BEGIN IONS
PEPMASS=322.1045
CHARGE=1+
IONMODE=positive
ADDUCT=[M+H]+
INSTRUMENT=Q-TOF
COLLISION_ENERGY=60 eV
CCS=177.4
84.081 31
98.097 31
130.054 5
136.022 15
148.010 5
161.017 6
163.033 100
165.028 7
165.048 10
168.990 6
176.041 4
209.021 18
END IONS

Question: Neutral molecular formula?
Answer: C15H19N3OS2
Question: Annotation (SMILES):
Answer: C1CCCCN1C(=O)CSc1ncnc2sc(C)c(C)c12
